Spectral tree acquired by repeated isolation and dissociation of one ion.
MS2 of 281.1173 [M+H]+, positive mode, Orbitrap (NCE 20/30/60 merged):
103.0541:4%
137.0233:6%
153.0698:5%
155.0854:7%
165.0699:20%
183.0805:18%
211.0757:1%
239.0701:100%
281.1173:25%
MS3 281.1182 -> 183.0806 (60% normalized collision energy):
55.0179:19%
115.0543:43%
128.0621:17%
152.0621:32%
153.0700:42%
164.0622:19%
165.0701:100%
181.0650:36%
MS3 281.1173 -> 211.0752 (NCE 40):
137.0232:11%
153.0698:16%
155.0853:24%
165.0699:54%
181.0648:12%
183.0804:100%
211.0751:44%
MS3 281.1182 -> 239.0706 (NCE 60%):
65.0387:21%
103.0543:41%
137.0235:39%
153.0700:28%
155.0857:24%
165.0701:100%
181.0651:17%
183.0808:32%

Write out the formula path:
C18H17O3+ -(C4H6O)-> C14H11O2+
C18H17O3+ -(C3H6)-> C15H11O3+
FORMULA	C18H16O3
SMILES	CC(C)Oc1ccc2c(=O)c(-c3ccccc3)coc2c1
NAME	ipriflavone
